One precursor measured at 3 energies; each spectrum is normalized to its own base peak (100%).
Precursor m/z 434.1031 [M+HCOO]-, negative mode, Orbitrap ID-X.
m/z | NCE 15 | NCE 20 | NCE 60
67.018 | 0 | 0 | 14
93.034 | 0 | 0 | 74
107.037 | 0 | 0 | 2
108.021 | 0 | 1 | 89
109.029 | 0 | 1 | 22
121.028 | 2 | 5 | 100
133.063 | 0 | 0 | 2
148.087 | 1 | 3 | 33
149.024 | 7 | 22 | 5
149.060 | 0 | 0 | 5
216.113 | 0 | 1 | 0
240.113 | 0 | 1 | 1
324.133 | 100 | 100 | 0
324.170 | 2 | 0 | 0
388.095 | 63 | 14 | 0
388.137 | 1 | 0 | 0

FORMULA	C18H19N3O5S
SMILES	CC1Oc2ccccc2OC1C(=O)Nc1ccc2c(c1)N(C)S(=O)(=O)N2C
